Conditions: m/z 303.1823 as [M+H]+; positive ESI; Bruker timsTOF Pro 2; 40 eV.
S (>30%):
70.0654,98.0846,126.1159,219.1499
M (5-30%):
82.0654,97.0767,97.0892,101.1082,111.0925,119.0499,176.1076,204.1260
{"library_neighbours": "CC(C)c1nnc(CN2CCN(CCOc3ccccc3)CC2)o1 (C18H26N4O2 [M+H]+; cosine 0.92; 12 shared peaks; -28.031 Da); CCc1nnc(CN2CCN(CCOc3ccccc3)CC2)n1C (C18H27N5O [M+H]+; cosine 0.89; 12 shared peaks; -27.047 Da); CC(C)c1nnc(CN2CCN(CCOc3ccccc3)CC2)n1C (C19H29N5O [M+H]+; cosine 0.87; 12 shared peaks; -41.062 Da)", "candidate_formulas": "C13H23FN4O3 (-1.3 ppm), C16H22N4O2 (+2.5 ppm), C15H26O6 (+6.9 ppm), C11H20F2N8 (-9.5 ppm); 16 CHNOPSFCl formulas within 10 ppm", "formula": "C16H22N4O2", "name": "1-[(5-methyl-1,3,4-oxadiazol-2-yl)methyl]-4-(2-phenoxyethyl)piperazine", "smiles": "c1cccc(OCCN2CCN(Cc3nnc(C)o3)CC2)c1"}
